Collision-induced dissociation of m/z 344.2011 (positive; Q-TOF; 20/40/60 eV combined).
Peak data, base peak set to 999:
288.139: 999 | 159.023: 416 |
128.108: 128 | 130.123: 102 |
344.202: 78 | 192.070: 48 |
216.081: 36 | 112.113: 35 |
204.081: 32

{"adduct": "[M+H]+", "formula": "C16H29N3O3S", "rdbe": "4", "smiles": "CCN(CC1CCOC1)S(=O)(=O)c1c(C)nn(C(C)(C)C)c1C", "name": "1-tert-butyl-N-ethyl-3,5-dimethyl-N-[(oxolan-3-yl)methyl]-1H-pyrazole-4-sulfonamide"}
